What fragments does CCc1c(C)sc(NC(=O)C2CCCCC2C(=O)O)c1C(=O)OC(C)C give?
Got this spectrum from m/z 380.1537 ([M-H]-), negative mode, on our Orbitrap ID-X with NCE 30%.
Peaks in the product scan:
above 30% of base peak: 166.0333 [C8H8NOS-]; 226.0912 [C11H16NO2S-]
5-30%: 153.0559 [C8H9O3-]
